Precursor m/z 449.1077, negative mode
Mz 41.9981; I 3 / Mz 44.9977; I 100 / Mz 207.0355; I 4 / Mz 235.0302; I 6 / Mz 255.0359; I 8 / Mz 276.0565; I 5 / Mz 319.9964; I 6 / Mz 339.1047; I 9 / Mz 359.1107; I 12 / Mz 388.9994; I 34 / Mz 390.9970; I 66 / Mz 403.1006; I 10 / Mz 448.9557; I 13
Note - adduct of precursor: [M+HCOO]-. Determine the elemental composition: C19H15F3N4O3. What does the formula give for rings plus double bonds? 13. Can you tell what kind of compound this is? Organoheterocyclic compounds > Diazanaphthalenes > Naphthyridines. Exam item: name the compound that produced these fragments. Tosufloxacin. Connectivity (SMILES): C1(N)CCN(c2nc3c(cc2F)c(=O)c(C(=O)O)cn3-c2ccc(F)cc2F)C1. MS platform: Orbitrap ID-X. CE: NCE 15/20/60 merged.
